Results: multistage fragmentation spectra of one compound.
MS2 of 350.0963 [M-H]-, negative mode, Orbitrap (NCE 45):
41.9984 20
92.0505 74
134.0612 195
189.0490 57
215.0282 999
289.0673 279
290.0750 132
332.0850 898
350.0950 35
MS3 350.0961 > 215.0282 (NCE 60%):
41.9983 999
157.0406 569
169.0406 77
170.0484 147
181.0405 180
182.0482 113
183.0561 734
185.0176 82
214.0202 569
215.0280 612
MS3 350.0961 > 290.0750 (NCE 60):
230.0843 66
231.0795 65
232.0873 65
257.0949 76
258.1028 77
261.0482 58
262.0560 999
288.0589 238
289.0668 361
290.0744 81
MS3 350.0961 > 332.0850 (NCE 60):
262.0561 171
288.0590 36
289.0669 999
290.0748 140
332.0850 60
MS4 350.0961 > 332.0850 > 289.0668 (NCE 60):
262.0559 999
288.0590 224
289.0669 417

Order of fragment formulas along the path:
C19H16N3O2S- -(C8H9NO)-> C11H7N2OS-
C19H16N3O2S- -(C2H4O2)-> C17H12N3S-
C19H16N3O2S- -(H2O)-> C19H14N3OS- -(C2H3O)-> C17H11N3S-
{"formula": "C19H17N3O2S", "name": "4-(Acetylamino)-N-[2-amino-5-(2-thienyl)phenyl]benzamide", "smiles": "CC(=O)Nc1ccc(C(=O)Nc2cc(-c3cccs3)ccc2N)cc1"}
